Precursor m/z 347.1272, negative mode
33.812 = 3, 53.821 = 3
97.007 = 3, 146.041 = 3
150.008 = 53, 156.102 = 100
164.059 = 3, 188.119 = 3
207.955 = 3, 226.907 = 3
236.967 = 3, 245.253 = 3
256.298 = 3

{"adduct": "[M-H]-", "candidate_formulas": "C9H25ClN6O4S (-0.5 ppm), C12H26F2N2O3S2 (-2.3 ppm), C17H21ClN4O2 (-2.4 ppm); 83 CHNOPSFCl formulas within 10 ppm", "formula": "C17H21ClN4O2", "precursor_ion": "C17H20ClN4O2-", "fragments": "156.102 C8H14NO2-", "groups": "carboxylic acid; tertiary amine; benzene ring; piperidine; aryl chloride", "name": "rac-(2R,3R,6S)-1-{[1-(4-chlorophenyl)-1H-1,2,3-triazol-4-yl]methyl}-2,6-dimethylpiperidine-3-carboxylic acid", "smiles": "c1cc(Cl)ccc1-n1cc(CN2C(C)CCC(C(=O)O)C2C)nn1", "instrument": "Bruker timsTOF Pro 2", "collision_energy": "40 eV", "ccs": "192.3"}
